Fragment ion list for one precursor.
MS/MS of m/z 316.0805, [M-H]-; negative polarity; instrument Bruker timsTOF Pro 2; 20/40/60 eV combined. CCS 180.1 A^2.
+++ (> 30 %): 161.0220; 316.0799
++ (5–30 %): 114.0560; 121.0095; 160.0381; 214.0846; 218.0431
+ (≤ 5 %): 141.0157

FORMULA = C14H14F3NO4
GROUPS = carboxylic acid; amide; benzene ring; pyrrolidine; trifluoromethyl
SMILES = C(Oc1cccc(C(F)(F)F)c1)C(=O)N1CCC(C(=O)O)C1
